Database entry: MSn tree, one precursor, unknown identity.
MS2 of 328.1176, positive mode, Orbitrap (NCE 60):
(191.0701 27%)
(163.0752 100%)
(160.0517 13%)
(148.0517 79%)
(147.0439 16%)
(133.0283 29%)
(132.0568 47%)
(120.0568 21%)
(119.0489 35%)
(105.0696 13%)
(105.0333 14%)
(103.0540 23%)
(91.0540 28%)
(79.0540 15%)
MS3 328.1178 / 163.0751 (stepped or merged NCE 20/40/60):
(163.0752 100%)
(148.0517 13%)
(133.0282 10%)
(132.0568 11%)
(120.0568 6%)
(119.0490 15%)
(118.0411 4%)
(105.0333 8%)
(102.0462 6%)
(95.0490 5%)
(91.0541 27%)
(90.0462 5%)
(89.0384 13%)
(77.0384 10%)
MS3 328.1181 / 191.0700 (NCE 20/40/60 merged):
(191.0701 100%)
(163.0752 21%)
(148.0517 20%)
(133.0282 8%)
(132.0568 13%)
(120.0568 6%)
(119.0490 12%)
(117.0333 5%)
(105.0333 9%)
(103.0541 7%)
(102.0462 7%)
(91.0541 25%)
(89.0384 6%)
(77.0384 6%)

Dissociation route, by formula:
C18H18NO5+, minus C8H7NO3 gives C10H11O2+
C18H18NO5+, minus C7H7NO2 gives C11H11O3+
1. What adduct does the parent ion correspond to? [M+H]+
2. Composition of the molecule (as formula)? C18H17NO5
3. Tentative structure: COc1ccc(C=CC(=O)Nc2ccccc2C(=O)O)cc1OC
4. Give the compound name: tranilast
